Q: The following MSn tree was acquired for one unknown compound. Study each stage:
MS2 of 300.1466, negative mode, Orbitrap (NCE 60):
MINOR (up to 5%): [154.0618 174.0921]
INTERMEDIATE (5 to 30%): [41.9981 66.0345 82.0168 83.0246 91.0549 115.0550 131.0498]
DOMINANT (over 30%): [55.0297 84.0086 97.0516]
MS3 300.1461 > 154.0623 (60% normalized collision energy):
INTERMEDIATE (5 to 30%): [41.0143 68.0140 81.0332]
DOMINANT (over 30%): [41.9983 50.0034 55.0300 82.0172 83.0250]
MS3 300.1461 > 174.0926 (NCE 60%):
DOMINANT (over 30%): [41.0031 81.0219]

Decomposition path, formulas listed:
C15H18N5O2- -(C4H6N4O)-> C11H12NO-
1. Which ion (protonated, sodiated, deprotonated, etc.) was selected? [M-H]-
2. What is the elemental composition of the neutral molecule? C15H19N5O2
3. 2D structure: Cn1nncc1NC(=O)N1CC(O)C(Cc2ccccc2)C1
